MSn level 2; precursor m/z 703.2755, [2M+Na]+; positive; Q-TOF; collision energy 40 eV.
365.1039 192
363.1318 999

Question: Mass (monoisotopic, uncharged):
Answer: 340.1423
Question: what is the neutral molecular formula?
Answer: C19H20N2O4
